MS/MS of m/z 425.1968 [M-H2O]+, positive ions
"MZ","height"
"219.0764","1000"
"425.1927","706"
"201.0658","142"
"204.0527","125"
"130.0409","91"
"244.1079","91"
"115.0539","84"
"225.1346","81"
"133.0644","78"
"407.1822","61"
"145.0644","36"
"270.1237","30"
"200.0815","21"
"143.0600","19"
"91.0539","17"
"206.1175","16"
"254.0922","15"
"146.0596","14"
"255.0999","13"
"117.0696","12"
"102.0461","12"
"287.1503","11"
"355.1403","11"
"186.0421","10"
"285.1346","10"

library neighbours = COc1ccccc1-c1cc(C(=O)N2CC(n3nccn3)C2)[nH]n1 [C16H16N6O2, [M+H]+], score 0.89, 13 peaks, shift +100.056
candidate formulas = C24H25N7O2 (+2.1 ppm), C14H32ClFN9O2P (-2.3 ppm), C20H39ClFNO2S2 (-3.5 ppm); 59 CHNOPSFCl formulas within 5 ppm
formula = C24H25N7O2
instrument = Orbitrap ID-X
collision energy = NCE 20/30/60 merged
